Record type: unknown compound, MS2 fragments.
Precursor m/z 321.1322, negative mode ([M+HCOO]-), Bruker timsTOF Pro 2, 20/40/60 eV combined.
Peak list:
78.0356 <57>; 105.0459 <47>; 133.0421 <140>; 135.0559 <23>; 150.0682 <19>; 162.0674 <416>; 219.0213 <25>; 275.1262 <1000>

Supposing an [M+HCOO]- ion, M works out to 321.1322 - 44.9982 = 276.1340 Da.
20 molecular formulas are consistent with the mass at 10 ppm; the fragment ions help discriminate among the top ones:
C12H16N6O2 +1.9 ppm, 99%
C16H20O4 -7.8 ppm, 83%
C13H25O2PS +9.8 ppm, 94%
The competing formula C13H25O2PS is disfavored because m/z 78.0356, explained by C12H16N6O2 as C5H4N-, is not a subformula ion of it.
best_formula=C12H16N6O2 ppm_error=+1.9 rdbe=8
Breaking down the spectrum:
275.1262 C12H15N6O2-, loss of formic acid from the adduct (CH2O2)
162.0674 C8H8N3O-, loss of C5H9N3O3
133.0421 C7H5N2O-, loss of C6H12N4O3
105.0459 C6H5N2-, loss of C7H12N4O4
78.0356 C5H4N-, loss of C8H13N5O4
Fragment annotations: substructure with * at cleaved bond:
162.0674 *CNC(=O)NCc1ccncc1
133.0421 *C(=O)NCc1ccncc1
105.0459 *NCc1ccncc1
78.0356 *c1ccncc1
The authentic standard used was 3-{[3-(dimethylamino)-1,2,4-oxadiazol-5-yl]methyl}-1-[(pyridin-4-yl)methyl]urea, C12H16N6O2, SMILES CN(C)c1noc(CNC(=O)NCc2ccncc2)n1.
